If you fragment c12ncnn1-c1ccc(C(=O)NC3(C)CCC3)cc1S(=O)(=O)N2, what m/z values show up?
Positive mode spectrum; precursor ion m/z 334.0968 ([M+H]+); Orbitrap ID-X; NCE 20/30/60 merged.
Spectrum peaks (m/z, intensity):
41.0384 [6.5] <C3H5+>
69.0696 [34.3] <C5H9+>
130.0396 [25.1]
132.0553 [8.5]
175.0613 [6.9]
249.0078 [40.8] <C9H5N4O3S+>
266.0344 [100.0] <C9H8N5O3S+>
334.0972 [14.9] <C14H16N5O3S+>
